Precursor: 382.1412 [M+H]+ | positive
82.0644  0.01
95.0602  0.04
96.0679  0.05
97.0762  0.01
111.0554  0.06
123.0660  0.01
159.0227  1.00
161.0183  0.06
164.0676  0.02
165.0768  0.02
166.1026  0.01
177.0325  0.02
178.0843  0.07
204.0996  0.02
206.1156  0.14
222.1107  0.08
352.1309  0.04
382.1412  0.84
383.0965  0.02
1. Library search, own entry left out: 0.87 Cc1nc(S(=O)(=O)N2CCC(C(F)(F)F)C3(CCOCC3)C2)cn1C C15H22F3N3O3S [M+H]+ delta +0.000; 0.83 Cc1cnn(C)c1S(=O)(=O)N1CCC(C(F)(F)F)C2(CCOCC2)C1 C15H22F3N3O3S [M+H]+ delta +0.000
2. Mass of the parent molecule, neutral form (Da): 381.1334
3. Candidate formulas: C15H22F3N3O3S (+1.4 ppm), C26H17F2N (+2.7 ppm), C18H21F2N3O2S (+4.4 ppm); 111 CHNOPSFCl formulas within 10 ppm
4. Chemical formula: C15H22F3N3O3S
5. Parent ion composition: C15H23F3N3O3S+
6. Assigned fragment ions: 352.1309 C14H21F3N3O2S+, 222.1107 C10H15F3NO+, 206.1156 C10H15F3N+, 178.0843 C8H11F3N+, 96.0679 C5H8N2+, 95.0602 C5H7N2+
7. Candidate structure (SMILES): Cc1nn(C)cc1S(=O)(=O)N1CCC(C(F)(F)F)C2(CCOCC2)C1
8. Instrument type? Bruker timsTOF Pro 2
9. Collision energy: stepped 20/40/60 eV
10. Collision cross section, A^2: 185.4
